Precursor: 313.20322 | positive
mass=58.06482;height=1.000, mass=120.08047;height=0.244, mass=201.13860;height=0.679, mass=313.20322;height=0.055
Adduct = [M+H]+
Formula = C18H24N4O
Fragments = 201.13860 C13H17N2+; 120.08047 C8H10N+; 58.06482 C3H8N+
Smiles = CC(C)c1noc(CN2CC3CN(c4ccccc4)CC3C2)n1
Instrument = Orbitrap ID-X
Collision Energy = NCE 30
